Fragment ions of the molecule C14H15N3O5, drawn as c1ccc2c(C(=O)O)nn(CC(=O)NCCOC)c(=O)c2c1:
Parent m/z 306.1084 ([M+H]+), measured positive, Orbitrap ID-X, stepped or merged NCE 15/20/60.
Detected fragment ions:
strong (>30%): 231.040 130.029 203.045 175.050
medium (5-30%): 221.056 148.039
weak (<5%): 120.044 306.108 215.045 274.082
